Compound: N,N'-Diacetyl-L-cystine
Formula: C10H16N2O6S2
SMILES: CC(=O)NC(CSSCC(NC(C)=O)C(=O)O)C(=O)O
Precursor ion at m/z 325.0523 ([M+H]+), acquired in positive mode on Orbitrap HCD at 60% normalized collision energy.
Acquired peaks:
**<5%** 88.0391 [C3H6NO2+] 145.0191 [C5H7NO2S+]
**5-30%** 43.0177 [C2H3O+] 55.0177 [C3H3O+] 68.0493 [C4H6N+] 73.0282 [C3H5O2+] 74.9897 [C2H3OS+] 76.0213 [C2H6NS+] 92.0163 [C2H6NOS+] 102.9847 [C3H3O2S+] 105.0004 [C3H5O2S+] 118.0320 [C4H8NOS+] 120.0113 [C3H6NO2S+] 131.9936 [C4H6NS2+]
**>30%** 74.0057 [C2H4NS+] 74.0234 [C2H4NO2+] 116.0164 [C4H6NOS+] 120.9953 122.0270 [C3H8NO2S+] 162.0222 [C5H8NO3S+]
